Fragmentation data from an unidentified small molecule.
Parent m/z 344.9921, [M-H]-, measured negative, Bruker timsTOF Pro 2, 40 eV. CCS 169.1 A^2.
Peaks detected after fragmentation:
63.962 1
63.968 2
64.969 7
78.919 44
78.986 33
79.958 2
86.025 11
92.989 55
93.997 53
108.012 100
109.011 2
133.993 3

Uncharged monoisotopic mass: 345.9987
Deduce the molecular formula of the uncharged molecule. C12H15BrN2O3S
So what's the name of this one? 2-(5-bromo-1,2,3,4-tetrahydroisoquinolin-2-yl)-N-methyl-2-oxoethane-1-sulfonamide
In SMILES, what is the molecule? CNS(=O)(=O)CC(=O)N1CCc2c(Br)cccc2C1
